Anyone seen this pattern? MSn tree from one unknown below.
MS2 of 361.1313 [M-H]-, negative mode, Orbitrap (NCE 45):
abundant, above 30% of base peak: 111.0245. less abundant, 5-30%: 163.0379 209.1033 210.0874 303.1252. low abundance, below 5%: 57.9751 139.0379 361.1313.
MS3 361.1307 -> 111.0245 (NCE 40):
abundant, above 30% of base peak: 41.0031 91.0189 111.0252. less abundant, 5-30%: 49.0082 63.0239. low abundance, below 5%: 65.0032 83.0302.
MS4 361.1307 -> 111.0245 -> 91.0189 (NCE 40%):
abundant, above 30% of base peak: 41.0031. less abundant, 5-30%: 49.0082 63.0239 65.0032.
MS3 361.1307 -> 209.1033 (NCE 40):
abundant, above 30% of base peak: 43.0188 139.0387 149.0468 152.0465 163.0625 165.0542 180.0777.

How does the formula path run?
C17H18FN4O4- -(C8H5FO2)-> C9H13N4O2-
- Molecular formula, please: C17H19FN4O4
- Top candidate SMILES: Cn1ncc(NC(=O)COc2ccc(F)cc2)c(N2CCOCC2)c1=O
